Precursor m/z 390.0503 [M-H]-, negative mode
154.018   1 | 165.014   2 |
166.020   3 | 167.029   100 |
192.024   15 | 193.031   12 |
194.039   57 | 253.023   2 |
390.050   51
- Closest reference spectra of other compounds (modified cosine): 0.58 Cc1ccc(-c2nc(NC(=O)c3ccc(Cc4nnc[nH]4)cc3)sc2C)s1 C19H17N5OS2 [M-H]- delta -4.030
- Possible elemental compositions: C16H14FN5O2S2 (+0.7 ppm), C14H13F4N5S2 (+7.0 ppm), C11H12ClF2N9OS (+8.6 ppm), C15H13F4N3O3S (-9.7 ppm); 192 CHNOPSFCl formulas within 10 ppm
- So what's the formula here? C16H14FN5O2S2
- From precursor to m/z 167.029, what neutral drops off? C9H6FN3OS
- Identify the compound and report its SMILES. Cc1nc(SCc2nnc(C(=O)Nc3ccc(F)cc3)s2)nc(O)c1C
- MS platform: Bruker timsTOF Pro 2
- Collision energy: 20/40/60 eV combined
- CCS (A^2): 191.6
